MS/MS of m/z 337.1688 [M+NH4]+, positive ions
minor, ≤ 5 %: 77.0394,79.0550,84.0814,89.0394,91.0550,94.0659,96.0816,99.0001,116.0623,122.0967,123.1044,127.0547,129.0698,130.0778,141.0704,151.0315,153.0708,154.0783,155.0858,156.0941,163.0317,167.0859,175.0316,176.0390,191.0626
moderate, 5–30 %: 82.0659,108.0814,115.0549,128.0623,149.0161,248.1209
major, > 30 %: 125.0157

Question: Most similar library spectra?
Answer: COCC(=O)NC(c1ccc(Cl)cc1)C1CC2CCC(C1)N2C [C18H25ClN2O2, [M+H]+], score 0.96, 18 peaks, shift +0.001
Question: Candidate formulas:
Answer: C16H21N3O2S (-1.5 ppm), C13H23Cl2N5 (+6.0 ppm), C14H20F3N3S (+6.2 ppm), C13H20ClF2N5 (-8.0 ppm); 43 CHNOPSFCl formulas within 10 ppm
Question: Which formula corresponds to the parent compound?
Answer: C16H21N3O2S
Question: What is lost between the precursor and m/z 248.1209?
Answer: C3H7NO2
Question: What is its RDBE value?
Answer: 8
Question: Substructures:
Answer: urea, benzene ring, thiazole
Question: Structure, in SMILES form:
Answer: CCOc1ccc(CNC(=O)N(C)Cc2nccs2)cc1C
Question: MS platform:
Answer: Bruker timsTOF Pro 2
Question: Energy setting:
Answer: 60 eV
Question: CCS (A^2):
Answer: 183.0
